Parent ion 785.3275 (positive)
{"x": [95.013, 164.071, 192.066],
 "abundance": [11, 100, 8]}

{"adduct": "[2M+H]+", "formula": "C20H20N6O3", "precursor_ion": "C40H41N12O6+", "fragments": "192.066 C10H10NO3+; 164.071 C9H10NO2+; 95.013 C5H3O2+", "groups": "amide; benzene ring; pyrrolidine; furan", "smiles": "c1cc(NC(=O)C2CCCN2C(=O)c2ccco2)cc(-c2nnnn2C2CC2)c1", "instrument": "Bruker timsTOF Pro 2", "collision_energy": "60 eV", "ccs": "274.3"}
